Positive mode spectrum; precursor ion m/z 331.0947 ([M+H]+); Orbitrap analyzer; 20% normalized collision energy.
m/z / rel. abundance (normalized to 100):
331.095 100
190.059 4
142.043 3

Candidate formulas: C12H13F3N6S (-0.1 ppm), C11H16Cl2N8 (-0.2 ppm), C17H10N6O2 (+2.7 ppm), C9H14F4N6OS (-3.5 ppm), C11H17F3N2O4S (+4.0 ppm); 44 CHNOPSFCl formulas within 5 ppm. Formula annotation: C12H13F3N6S. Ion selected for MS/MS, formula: C12H14F3N6S+. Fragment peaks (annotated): 190.059 C7H7F3N3+, 142.043 C5H8N3S+. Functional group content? piperazine, pyrimidine, trifluoromethyl. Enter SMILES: Cc1nnc(N2CCN(c3nccc(C(F)(F)F)n3)CC2)s1.
